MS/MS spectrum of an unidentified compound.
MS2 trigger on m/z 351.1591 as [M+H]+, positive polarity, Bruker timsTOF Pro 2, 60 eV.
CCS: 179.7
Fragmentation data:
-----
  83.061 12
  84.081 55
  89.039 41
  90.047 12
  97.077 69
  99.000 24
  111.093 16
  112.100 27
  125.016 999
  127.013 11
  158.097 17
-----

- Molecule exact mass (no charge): 350.1510
- Parent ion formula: C17H24ClN4O2+
- Label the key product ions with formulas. 125.016 C7H6Cl+, 97.077 C5H9N2+, 89.039 C7H5+, 84.081 C5H10N+
- Peak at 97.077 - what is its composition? C5H9N2+
- The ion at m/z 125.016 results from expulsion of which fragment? C10H18N4O2
- Can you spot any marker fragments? 125.016 = chlorobenzyl
- Neutral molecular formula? C17H23ClN4O2
- double_bond_equivalents: 8
- Can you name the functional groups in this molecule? methoxy, tertiary amine, benzene ring, piperazine, aryl chloride
- Translate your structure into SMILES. COCc1noc(C(C)N2CCN(Cc3ccccc3Cl)CC2)n1
